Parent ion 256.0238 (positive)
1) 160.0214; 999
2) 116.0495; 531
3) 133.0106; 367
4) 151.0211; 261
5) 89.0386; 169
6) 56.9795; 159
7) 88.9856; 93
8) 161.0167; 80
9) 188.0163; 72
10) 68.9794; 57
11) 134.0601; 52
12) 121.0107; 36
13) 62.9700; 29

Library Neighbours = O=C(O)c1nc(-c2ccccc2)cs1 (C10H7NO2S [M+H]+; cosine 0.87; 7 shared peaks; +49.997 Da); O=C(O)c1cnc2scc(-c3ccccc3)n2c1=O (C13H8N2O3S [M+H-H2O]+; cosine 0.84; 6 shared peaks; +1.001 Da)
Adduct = [M+H]+
Formula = C11H7F2NO2S
Fragments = 188.0163 C10H6NOS+, 160.0214 C9H6NS+
Smiles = O=C(O)c1sc(-c2ccccc2)nc1C(F)F
Name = 4-(difluoromethyl)-2-phenyl-1,3-thiazole-5-carboxylic acid
Instrument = Orbitrap ID-X
Collision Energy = NCE 60%
